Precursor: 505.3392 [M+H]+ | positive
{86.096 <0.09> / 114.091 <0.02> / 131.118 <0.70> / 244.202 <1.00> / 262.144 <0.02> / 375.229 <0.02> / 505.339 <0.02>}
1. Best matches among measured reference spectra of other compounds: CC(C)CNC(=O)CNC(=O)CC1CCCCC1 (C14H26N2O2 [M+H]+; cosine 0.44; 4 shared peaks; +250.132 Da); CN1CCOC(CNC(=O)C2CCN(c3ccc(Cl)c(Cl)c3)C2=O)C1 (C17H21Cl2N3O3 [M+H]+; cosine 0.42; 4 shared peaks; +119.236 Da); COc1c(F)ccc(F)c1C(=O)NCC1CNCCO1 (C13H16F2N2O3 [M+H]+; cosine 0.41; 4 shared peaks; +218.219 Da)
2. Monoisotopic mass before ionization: 504.3312
3. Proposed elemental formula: C27H44N4O5
4. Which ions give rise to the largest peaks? 244.202 C12H26N3O2+, 131.118 C6H15N2O+, 86.096 C5H12N+
5. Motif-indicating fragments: 86.096 = leucine/isoleucine immonium
6. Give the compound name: dihexa
7. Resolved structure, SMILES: CCCCCC(=O)NC(Cc1ccc(O)cc1)C(=O)NC(C(=O)NCCCCCC(N)=O)C(C)CC
8. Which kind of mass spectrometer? Orbitrap ID-X
9. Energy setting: NCE 15%
